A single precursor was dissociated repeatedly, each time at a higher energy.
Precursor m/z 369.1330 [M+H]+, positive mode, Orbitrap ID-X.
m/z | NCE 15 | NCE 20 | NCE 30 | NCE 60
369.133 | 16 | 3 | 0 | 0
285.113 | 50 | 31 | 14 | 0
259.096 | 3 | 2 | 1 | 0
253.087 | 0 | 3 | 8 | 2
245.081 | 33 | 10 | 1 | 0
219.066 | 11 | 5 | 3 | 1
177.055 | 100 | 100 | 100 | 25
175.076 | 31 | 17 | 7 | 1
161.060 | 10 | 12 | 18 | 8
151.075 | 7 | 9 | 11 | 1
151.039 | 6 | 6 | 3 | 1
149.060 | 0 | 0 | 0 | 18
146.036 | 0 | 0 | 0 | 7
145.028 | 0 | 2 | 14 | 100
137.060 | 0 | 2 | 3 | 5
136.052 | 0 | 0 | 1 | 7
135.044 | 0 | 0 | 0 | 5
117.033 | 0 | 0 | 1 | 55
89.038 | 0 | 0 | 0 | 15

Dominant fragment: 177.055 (C10H9O3+) at low energy, 145.028 (C9H5O2+) at high energy.
Fragment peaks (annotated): 245.081 C14H13O4+, 219.066 C12H11O4+, 177.055 C10H9O3+, 175.076 C11H11O2+, 161.060 C10H9O2+, 151.075 C9H11O2+, 149.060 C9H9O2+, 145.028 C9H5O2+
Identify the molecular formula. C21H20O6
NP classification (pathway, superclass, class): Shikimates and Phenylpropanoids / Diarylheptanoids
State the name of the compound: curcumin
Assigned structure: COc1cc(C=CC(=O)CC(=O)C=Cc2ccc(O)c(OC)c2)ccc1O
Detected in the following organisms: Curcuma longa, Curcuma xanthorrhiza, Zingiber zerumbet, among others
